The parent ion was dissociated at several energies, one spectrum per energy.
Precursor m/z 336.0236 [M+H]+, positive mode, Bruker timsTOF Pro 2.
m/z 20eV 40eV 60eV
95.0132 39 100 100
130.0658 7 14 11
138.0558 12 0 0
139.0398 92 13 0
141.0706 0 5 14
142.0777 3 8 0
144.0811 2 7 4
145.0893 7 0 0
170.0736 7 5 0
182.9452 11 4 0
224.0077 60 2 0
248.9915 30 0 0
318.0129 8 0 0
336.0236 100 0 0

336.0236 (C15H15BrNO3+) rules the low-energy spectrum, and 95.0132 (C5H3O2+) rules the high-energy one.
{"fragments": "224.0077 C10H11BrN+, 182.9452 C7H4BrO+, 139.0398 C7H7O3+, 138.0558 C7H8NO2+, 130.0658 C9H8N+, 95.0132 C5H3O2+", "formula": "C15H14BrNO3", "smiles": "O=C(c1ccco1)N1CCOC(c2ccccc2Br)C1", "name": "2-(2-bromophenyl)-4-(furan-2-carbonyl)morpholine"}
